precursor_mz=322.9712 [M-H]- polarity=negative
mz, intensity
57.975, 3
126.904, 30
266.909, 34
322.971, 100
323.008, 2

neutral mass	323.9793
formula	C9H13IN2OS
precursor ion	C9H12IN2OS-
fragments	266.909 C5H4IN2OS-, 126.904 I-
neutral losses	C4H8 (butene) to 266.909
smiles	c1(C)[nH]c(SCCCC)nc(=O)c1I
instrument	Orbitrap ID-X
collision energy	NCE 20%
